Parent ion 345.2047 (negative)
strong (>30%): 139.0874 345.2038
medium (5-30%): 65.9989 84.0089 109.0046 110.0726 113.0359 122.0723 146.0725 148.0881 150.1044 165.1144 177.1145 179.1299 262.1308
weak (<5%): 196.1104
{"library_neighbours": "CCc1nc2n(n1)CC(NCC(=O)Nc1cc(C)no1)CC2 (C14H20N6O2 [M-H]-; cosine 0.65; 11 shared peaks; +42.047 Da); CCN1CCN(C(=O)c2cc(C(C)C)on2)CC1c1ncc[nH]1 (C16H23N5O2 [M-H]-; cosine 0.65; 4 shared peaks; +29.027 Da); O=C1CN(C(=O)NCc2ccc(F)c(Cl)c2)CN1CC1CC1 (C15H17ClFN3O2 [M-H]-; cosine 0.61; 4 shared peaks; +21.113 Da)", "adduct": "[M-H]-", "formula": "C17H26N6O2", "precursor_ion": "C17H25N6O2-", "smiles": "CCc1nc2n(n1)CC(NCC(=O)Nc1cc(C(C)(C)C)no1)CC2", "instrument": "Bruker timsTOF Pro 2", "collision_energy": "40 eV", "ccs": "200.2"}
